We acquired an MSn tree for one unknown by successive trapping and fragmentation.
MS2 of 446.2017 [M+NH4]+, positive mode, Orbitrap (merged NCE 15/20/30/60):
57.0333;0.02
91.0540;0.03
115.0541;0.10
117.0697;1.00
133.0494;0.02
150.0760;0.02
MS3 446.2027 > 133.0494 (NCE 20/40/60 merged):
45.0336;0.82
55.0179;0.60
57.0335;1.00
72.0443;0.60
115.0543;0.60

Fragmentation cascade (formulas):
C20H32NO10+ -(C15H23NO6)-> C5H9O4+
From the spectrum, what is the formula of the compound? C20H28O10
Origin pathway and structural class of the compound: Shikimates and Phenylpropanoids; Phenylpropanoids (C6-C3); Cinnamic acids and derivatives
Best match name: Rosarin
Output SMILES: OCC1OC(OCC2OC(OCC=Cc3ccccc3)C(O)C(O)C2O)C(O)C1O
